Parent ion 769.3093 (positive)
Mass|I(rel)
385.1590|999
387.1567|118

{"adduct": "[2M+H]+", "formula": "C21H24N2O3S", "precursor_ion": "C42H49N4O6S2+", "instrument": "Bruker timsTOF Pro 2", "collision_energy": "40 eV", "ccs": "260.4"}
